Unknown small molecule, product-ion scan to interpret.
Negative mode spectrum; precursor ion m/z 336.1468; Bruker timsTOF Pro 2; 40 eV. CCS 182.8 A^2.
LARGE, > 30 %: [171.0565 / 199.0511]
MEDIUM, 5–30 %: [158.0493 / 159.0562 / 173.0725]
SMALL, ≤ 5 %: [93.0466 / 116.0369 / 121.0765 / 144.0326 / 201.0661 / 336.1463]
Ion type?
[M-H]-
MolecularFormula:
C18H19N5O2
Deduced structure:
Cc1nccc(C(C)NC(=O)CCc2nc3ccccc3c(=O)[nH]2)n1
